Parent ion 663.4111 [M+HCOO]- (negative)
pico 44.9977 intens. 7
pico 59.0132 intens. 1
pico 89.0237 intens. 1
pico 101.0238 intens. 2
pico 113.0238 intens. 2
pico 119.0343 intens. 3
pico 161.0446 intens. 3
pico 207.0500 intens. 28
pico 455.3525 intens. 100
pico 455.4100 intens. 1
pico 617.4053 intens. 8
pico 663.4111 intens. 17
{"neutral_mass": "618.4132", "formula": "C36H58O8", "class": "Prenol lipids", "np_class": "Terpenoids / Triterpenoids / Oleanane triterpenoids", "groups": "ester; alcohol; glycoside", "smiles": "CC1(C)CCC2(C(=O)OC3OC(CO)C(O)C(O)C3O)CCC3(C)C(=CCC4C5(C)CCC(O)C(C)(C)C5CCC43C)C2C1", "instrument": "Orbitrap ID-X", "collision_energy": "NCE 20"}
